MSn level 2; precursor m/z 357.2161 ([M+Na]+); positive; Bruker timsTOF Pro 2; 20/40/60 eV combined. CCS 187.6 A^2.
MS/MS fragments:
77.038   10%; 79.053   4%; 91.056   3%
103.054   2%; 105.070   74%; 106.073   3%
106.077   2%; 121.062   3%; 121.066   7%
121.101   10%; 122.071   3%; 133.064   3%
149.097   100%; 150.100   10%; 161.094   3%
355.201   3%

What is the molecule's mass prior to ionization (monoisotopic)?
334.2256
Report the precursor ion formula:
C19H30N2NaO3+
What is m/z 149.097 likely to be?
C10H13O+
Empirical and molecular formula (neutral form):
C19H30N2O3
In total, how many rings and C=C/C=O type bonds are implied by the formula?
6
Groups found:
alcohol; urea; benzene ring
Structural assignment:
CCOc1cc(C)ccc1CNC(=O)N(C)C1CCC(CO)CC1
